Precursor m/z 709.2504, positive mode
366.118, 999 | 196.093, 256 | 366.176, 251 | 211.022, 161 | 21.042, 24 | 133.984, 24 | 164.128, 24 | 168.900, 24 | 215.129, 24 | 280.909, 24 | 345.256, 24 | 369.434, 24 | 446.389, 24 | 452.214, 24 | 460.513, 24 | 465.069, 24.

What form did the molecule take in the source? [2M+Na]+. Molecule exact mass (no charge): 343.1299. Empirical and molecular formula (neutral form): C15H22ClN3O4. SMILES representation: Cc1nn(CC(=O)N(CCC(=O)O)C2CCOCC2)c(C)c1Cl. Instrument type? Bruker timsTOF Pro 2. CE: 60 eV. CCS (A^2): 248.1.
